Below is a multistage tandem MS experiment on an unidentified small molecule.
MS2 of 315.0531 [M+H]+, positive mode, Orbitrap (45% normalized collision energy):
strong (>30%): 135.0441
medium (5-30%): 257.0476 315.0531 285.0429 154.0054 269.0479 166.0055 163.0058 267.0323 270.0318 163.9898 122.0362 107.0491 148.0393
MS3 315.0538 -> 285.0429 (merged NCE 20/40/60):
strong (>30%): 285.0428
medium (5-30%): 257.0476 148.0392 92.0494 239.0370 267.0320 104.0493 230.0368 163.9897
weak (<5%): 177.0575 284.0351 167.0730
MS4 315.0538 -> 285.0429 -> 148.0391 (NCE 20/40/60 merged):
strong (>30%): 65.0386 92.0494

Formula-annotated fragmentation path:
C16H12ClN2O3+ -(CH2O)-> C15H10ClN2O2+
FORMULA: C16H11ClN2O3
SMILES: O=c1[nH]c(Cc2cccc3c2OCO3)nc2cc(Cl)ccc12
